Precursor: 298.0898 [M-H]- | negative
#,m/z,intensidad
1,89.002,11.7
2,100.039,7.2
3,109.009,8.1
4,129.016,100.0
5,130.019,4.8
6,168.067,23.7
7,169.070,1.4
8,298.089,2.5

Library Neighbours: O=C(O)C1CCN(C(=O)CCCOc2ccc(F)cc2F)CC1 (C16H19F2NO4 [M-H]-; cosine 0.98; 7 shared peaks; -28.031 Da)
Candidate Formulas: C14H15F2NO4 (+0.5 ppm), C15H11F2N5 (-3.9 ppm), C9H15F6NO3 (+4.9 ppm), C14H18FNO3S (-6.9 ppm); 38 CHNOPSFCl formulas within 10 ppm
Formula: C14H15F2NO4
Fragments: 168.067 C8H10NO3-; 129.016 C6H3F2O-; 89.002 C6HO-
Smiles: C(=O)(O)C1(NC(=O)CCCOc2ccc(F)cc2F)CC1
Name: 1-[4-(2,4-difluorophenoxy)butanamido]cyclopropane-1-carboxylic acid
Instrument: Bruker timsTOF Pro 2
Collision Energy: 20/40/60 eV combined
Ccs: 167.0
